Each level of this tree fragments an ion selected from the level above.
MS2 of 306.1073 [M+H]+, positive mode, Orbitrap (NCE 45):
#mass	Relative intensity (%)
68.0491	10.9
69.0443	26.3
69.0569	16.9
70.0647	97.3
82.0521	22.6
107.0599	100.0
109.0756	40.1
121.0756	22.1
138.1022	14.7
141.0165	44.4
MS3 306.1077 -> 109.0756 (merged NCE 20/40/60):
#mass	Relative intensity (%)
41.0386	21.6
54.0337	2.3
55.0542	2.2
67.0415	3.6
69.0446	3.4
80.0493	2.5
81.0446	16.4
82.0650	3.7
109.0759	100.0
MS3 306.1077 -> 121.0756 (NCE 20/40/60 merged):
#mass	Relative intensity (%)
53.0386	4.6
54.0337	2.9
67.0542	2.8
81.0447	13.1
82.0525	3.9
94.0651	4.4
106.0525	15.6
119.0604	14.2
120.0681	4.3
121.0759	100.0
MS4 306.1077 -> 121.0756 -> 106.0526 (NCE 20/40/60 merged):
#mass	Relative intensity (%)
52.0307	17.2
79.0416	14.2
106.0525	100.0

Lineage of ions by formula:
C15H17FN3OS+ -(C9H8FNOS)-> C6H9N2+
C15H17FN3OS+ -(C8H8FNOS)-> C7H9N2+ -(CH3)-> C6H6N2+
{"formula": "C15H16FN3OS", "smiles": "O=C(CSc1ccc(F)cc1)N1CC(Cn2ccnc2)C1", "name": "2-[(4-fluorophenyl)sulfanyl]-1-{3-[(1H-imidazol-1-yl)methyl]azetidin-1-yl}ethan-1-one"}
